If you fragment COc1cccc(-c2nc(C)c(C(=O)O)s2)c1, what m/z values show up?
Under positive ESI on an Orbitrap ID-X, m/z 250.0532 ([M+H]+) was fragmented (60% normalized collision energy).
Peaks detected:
Product m/z	I
44.9794	0.08
69.9871	0.28
70.9950	0.11
72.0028	0.08
92.0494	0.23
93.0335	0.06
115.9927	0.08
118.0651	0.29
134.0601	0.09
163.0451	0.63
191.0400	0.10
207.0350	1.00
